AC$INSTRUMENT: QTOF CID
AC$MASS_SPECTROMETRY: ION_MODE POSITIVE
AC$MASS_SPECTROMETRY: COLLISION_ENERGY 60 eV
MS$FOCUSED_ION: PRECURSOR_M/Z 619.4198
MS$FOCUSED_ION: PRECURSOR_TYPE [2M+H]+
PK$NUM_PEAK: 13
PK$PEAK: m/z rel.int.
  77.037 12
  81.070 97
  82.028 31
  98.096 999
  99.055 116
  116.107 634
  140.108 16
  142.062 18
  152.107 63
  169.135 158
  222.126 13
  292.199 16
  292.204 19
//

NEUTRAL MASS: 309.2052
FORMULA: C16H27N3O3
FRAGMENTS: 169.135 C9H17N2O+; 152.107 C9H14NO+; 116.107 C6H14NO+; 99.055 C4H7N2O+; 98.096 C6H12N+; 82.028 C4H4NO+; 81.070 C6H9+
SMILES: OC1CCCCC1NC(=O)NCc1cc(C(CC)CC)no1
